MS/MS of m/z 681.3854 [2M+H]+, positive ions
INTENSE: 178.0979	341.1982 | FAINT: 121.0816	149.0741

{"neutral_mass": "340.1899", "formula": "C19H24N4O2", "fragments": "341.1982 C19H25N4O2+; 178.0979 C9H12N3O+", "smiles": "Cc1cc(C)c(NC(=O)CN2CCc3c(ncn(C)c3=O)C2)c(C)c1", "instrument": "Bruker timsTOF Pro 2", "collision_energy": "20/40/60 eV combined", "ccs": "261.9"}
